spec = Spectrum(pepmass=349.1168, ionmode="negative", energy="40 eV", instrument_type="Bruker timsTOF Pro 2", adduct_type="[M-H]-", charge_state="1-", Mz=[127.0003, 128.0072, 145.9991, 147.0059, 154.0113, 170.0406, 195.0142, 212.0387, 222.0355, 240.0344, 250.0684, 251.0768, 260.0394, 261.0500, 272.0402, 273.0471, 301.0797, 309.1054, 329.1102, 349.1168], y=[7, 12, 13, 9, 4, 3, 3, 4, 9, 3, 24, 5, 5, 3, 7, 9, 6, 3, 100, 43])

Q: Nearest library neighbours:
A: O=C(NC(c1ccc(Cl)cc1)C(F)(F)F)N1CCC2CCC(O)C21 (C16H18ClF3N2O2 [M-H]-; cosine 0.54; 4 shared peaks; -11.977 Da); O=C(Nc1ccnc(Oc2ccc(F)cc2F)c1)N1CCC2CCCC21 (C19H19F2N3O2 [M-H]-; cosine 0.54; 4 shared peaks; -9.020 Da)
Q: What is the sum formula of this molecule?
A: C18H17F3N2O2
Q: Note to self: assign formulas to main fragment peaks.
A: 329.1102 C18H15F2N2O2-, 250.0684 C13H10F2NO2-, 147.0059 C6H2F3O-, 145.9991 C6HF3O-, 127.0003 C6HF2O-
Q: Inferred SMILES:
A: O=C(c1cc(F)c(F)c(O)c1F)N1CCCCCC1c1ccncc1
